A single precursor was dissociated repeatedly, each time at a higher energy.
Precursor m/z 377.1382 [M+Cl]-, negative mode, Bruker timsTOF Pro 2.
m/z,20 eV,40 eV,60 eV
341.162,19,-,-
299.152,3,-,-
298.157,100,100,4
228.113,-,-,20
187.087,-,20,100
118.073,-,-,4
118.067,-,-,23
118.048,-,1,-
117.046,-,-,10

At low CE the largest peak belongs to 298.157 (C17H20N3O2-); by high CE, 187.087 (C11H11N2O-) is largest.
{"fragments": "341.162 C18H21N4O3-; 298.157 C17H20N3O2-; 187.087 C11H11N2O-; 118.067 C8H8N-", "formula": "C18H22N4O3", "smiles": "c1(C)nc(-c2ccc(NC(=O)C3CCCN(C(N)=O)C3)cc2)oc1C"}
